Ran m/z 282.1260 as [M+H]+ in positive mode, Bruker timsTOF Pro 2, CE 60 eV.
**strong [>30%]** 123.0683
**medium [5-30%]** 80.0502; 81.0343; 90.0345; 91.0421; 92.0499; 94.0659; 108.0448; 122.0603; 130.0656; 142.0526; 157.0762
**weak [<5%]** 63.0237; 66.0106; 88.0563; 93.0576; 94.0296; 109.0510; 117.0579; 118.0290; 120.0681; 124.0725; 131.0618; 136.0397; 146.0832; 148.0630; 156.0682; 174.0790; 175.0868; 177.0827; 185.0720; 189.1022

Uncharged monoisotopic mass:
281.1176
Can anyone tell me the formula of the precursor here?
C13H17FN3O3+
What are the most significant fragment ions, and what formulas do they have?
123.0683 C7H9NO+, 108.0448 C6H6NO+, 91.0421 C6H5N+
Formula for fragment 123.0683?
C7H9NO+
What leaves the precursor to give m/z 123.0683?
C6H8FN2O2
Predicted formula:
C13H16FN3O3
From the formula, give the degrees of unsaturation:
7
Functional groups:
amide, methoxy, pyridine, pyrrolidine
Top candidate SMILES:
C1(C(N)=O)CC(F)CN1C(=O)c1cc(C)nc(OC)c1
